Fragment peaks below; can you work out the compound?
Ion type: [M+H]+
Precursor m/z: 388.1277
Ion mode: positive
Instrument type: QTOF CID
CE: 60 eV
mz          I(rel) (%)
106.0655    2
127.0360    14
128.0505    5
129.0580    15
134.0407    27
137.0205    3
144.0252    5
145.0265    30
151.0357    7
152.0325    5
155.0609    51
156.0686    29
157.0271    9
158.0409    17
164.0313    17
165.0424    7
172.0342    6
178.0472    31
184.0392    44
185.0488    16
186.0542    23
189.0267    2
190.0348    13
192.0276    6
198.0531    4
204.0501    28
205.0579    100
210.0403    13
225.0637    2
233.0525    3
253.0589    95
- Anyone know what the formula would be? C20H16F3N3O2
- SMILES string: Cc1cc(=O)c(C(=O)N(C)c2ccccc2)nn1-c1ccccc1C(F)(F)F
